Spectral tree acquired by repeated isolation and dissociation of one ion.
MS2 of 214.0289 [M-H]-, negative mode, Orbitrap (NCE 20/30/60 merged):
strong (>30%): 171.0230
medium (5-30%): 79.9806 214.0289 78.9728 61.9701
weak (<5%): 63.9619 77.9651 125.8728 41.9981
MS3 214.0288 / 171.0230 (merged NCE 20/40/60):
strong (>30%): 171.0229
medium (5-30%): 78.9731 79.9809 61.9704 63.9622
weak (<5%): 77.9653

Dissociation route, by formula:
C7H8N3O3S-, minus CHNO gives C6H7N2O2S-
FORMULA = C7H9N3O3S
SMILES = NC(=O)NS(=O)(=O)c1ccc(N)cc1
NAME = Sulfacarbamide
